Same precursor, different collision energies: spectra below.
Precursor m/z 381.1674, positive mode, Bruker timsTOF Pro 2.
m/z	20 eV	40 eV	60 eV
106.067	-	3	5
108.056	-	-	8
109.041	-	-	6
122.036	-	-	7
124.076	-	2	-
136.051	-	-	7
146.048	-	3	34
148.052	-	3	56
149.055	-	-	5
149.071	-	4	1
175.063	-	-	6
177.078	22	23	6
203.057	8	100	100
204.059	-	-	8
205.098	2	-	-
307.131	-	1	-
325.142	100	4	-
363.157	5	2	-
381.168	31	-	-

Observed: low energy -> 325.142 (C16H17N6O2+) base peak; high energy -> 203.057 (C9H7N4O2+) base peak.
- Which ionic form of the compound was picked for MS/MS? [M+H]+
- Product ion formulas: 325.142 C16H17N6O2+; 203.057 C9H7N4O2+; 177.078 C8H9N4O+
- From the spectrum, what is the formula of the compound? C19H20N6O3
- Write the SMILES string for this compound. CCC(=O)Nc1ccc(C)c(NC(=O)c2cnn(-c3ccc(=O)[nH]n3)c2C)c1
- Can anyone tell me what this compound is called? 5-methyl-N-(2-methyl-5-propanamidophenyl)-1-(6-oxo-1,6-dihydropyridazin-3-yl)-1H-pyrazole-4-carboxamide
